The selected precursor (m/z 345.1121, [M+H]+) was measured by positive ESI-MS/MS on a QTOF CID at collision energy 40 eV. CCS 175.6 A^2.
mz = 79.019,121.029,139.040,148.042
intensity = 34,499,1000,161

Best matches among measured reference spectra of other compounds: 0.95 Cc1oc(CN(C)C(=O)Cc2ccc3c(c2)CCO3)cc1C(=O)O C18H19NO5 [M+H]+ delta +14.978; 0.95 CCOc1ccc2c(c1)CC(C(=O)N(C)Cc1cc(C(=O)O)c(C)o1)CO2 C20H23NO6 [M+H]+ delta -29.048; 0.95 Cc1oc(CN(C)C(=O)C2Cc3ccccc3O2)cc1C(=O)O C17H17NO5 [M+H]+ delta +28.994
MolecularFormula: C14H20N2O6S
Major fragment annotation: 148.042 C5H10NO2S+, 139.040 C7H7O3+, 121.029 C7H5O2+, 79.019 C5H3O+
Can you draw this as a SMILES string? Cc1oc(CN(C)C(=O)C2CCCN2S(C)(=O)=O)cc1C(=O)O
